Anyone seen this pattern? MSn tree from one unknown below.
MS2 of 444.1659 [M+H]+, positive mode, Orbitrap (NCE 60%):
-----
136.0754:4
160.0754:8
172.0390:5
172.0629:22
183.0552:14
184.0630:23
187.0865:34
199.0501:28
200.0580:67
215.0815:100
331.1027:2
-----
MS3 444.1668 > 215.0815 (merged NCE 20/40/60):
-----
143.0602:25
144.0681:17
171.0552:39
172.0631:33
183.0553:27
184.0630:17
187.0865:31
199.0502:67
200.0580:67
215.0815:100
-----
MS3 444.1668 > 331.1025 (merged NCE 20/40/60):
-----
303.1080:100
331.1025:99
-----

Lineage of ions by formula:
C24H22N5O4+ -(C12H11N3O2)-> C12H11N2O2+
{"formula": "C24H21N5O4", "smiles": "COc1ccccc1-c1ccc(=O)n(CC(=O)Nc2ccccc2-c2ccc(=O)n(C)n2)n1"}
